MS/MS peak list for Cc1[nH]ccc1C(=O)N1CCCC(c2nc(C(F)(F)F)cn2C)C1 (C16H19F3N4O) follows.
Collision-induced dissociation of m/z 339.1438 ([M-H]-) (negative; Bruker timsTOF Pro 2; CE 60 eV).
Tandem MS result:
large [above 30% of base peak]: 148.0255, 161.0327 | medium [5-30%]: 80.0509, 109.0201, 163.0496, 174.0410, 187.0490, 188.0574, 218.0909 | small [below 5%]: 88.0006, 108.0450, 173.0327
